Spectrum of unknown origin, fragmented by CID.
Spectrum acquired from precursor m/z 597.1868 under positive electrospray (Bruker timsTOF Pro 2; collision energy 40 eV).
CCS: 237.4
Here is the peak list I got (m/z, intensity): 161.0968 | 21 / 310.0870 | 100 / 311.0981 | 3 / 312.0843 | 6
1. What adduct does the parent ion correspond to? [2M+Na]+
2. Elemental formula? C16H17NO2S
3. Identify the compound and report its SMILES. COc1ccc(C(NC(=O)c2cccs2)C2CC2)cc1
